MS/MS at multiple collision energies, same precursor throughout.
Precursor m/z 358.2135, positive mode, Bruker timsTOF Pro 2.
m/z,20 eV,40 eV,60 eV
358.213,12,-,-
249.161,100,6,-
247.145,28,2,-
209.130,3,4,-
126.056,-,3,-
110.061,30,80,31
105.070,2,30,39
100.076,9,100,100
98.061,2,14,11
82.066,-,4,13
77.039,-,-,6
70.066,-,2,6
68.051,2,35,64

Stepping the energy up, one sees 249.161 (C14H21N2O2+) lose its lead to 100.076 (C5H10NO+).
{"adduct": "[M+H]+", "formula": "C20H27N3O3", "name": "2-{3-[(3,5-dimethyl-1,2-oxazol-4-yl)methoxy]pyrrolidin-1-yl}-N-[(3-methylphenyl)methyl]acetamide", "smiles": "C1(OCc2c(C)noc2C)CCN(CC(=O)NCc2cccc(C)c2)C1"}
